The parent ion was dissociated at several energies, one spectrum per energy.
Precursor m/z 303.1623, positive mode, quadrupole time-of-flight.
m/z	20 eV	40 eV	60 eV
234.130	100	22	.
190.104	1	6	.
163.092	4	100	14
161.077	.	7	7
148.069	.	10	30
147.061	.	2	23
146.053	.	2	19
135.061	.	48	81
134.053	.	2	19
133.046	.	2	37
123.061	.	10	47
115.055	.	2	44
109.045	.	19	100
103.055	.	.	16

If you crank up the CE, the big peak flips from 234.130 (C14H17FNO+) to 109.045 (C7H6F+).
Which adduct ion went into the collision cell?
[M+H]+
Chemical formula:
C16H19FN4O
What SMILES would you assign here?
CC1Cc2cc(F)ccc2C(C)N1C(=O)CCn1ccnn1
Can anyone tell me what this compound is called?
1-(6-fluoro-1,3-dimethyl-1,2,3,4-tetrahydroisoquinolin-2-yl)-3-(1H-1,2,3-triazol-1-yl)propan-1-one
